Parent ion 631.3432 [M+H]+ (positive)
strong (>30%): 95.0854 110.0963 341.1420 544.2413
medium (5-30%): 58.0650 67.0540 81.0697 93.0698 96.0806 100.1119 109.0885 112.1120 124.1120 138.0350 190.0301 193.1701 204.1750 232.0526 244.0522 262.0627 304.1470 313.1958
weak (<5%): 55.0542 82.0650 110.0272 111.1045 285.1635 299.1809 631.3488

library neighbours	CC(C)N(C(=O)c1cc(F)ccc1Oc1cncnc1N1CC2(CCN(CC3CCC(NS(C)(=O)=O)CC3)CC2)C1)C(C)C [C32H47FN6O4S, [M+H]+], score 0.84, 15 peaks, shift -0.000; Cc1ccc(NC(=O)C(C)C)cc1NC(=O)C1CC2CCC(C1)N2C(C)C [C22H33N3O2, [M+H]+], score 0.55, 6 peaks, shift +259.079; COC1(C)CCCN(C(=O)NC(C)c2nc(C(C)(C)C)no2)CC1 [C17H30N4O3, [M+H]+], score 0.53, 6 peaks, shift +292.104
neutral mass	630.3364
candidate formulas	C25H55N6O6PS2 (-0.5 ppm), C23H51Cl2F3N8O4 (-0.5 ppm), C32H47FN6O4S (-0.7 ppm), C35H48F6OS (+4.6 ppm), C28H52F6O6S (-4.7 ppm); 231 CHNOPSFCl formulas within 5 ppm
formula	C32H47FN6O4S
smiles	CCN(C(=O)c1cc(F)ccc1Oc1cncnc1N1CC2(CCN(CC3CCC(NS(=O)(=O)CC)CC3)CC2)C1)C(C)C
instrument	Orbitrap ID-X
collision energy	NCE 45
